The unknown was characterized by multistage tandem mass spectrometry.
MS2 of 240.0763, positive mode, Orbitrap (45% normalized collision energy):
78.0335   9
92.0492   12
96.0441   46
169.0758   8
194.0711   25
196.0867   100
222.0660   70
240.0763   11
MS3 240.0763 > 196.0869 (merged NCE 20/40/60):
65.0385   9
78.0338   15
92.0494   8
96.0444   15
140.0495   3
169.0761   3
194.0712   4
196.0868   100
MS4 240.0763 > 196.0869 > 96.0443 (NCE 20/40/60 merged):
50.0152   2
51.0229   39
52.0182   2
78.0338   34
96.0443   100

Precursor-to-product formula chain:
C13H10N3O2+ -(CO2)-> C12H10N3+
Precursor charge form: [M+H]+. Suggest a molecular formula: C13H9N3O2. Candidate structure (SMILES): O=C(O)c1cccnc1-n1cnc2ccccc21.
